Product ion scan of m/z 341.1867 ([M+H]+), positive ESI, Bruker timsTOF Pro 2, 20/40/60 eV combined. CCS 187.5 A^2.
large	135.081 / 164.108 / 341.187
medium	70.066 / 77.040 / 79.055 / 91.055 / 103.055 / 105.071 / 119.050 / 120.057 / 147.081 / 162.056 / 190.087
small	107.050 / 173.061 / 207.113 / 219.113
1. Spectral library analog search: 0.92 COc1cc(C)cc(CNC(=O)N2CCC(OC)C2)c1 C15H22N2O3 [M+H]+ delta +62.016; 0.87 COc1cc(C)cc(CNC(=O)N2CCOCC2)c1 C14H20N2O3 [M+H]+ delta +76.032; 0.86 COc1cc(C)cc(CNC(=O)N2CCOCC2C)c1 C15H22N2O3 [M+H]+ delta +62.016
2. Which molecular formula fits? C20H24N2O3
3. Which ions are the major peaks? 190.087 C11H12NO2+; 164.108 C10H14NO+; 135.081 C9H11O+; 120.057 C8H8O+; 105.071 C8H9+; 103.055 C8H7+; 91.055 C7H7+; 77.040 C6H5+
4. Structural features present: methoxy, urea, benzene ring, pyrrolidine
5. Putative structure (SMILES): COc1cc(CNC(=O)N2CCC(Oc3ccccc3)C2)ccc1C
